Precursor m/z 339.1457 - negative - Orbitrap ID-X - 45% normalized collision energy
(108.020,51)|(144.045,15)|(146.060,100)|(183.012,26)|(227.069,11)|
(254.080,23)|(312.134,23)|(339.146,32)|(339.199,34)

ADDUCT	[M-H]-
CANDIDATE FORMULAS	C14H24F3N2O2P (+0.7 ppm), C13H21ClN8O (+0.9 ppm), C18H20N4O3 (-1.7 ppm), C15H26F2O4S (+2.9 ppm); 27 CHNOPSFCl formulas within 5 ppm
FORMULA	C18H20N4O3
NEUTRAL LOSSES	CHN (hydrogen cyanide) to 312.134
SMILES	O=C1CCc2cc(C(=O)Nc3cnn(CC4CCCO4)c3)ccc2N1
